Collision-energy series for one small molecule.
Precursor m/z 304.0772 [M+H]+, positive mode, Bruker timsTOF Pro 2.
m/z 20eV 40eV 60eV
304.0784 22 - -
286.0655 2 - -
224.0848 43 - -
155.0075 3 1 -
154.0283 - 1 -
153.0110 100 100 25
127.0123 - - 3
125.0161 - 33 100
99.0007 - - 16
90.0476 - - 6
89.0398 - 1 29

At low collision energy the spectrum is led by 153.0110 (C8H6ClO+); at high energy, 125.0161 (C7H6Cl+) takes over.
1. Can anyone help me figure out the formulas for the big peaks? 224.0848 C12H15ClNO+; 153.0110 C8H6ClO+; 125.0161 C7H6Cl+; 89.0398 C7H5+
2. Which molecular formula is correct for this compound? C13H18ClNO3S
3. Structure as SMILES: Clc1cc(C(=O)NCC(C)(C)S(C)(=O)=O)ccc1C
